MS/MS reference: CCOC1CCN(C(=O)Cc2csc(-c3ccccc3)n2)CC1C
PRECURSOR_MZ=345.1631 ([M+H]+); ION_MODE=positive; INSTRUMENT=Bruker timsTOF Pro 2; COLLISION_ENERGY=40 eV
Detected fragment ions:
x:98.097 | height:0.35
x:104.050 | height:0.04
x:144.139 | height:0.03
x:174.038 | height:1.00
x:202.033 | height:0.24
